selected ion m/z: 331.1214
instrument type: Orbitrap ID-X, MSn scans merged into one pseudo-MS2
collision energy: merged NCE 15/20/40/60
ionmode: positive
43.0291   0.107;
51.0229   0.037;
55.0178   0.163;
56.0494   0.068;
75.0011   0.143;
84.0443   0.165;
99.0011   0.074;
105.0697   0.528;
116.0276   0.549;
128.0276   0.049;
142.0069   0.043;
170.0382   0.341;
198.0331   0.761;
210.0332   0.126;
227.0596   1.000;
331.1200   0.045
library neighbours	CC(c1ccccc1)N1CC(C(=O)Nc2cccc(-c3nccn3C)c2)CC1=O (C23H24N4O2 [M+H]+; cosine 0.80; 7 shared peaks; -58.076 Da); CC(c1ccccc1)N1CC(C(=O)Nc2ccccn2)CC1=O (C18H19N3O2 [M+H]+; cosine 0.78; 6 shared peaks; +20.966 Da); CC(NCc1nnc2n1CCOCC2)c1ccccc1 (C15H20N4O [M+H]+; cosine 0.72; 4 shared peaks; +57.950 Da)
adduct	[M+H]+
formula	C16H18N4O2S
groups	amide; lactam; benzene ring
smiles	Cc1nnc(NC(=O)C2CC(=O)N(C(C)c3ccccc3)C2)s1
name	N-(5-methyl-1,3,4-thiadiazol-2-yl)-5-oxo-1-(1-phenylethyl)pyrrolidine-3-carboxamide
